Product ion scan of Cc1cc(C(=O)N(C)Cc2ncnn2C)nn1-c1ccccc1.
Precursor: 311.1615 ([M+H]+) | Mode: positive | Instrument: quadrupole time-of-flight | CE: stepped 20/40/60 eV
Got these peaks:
**Large (over 30%)** 185.0716 [C11H9N2O+]
**Medium (5 to 30%)** 89.0387 116.0500 130.0657 142.0531 [C9H6N2+] 144.0450 311.1620 [C16H19N6O+]
**Small (up to 5%)** 157.0760 [C10H9N2+]
Ion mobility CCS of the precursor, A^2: 172.2
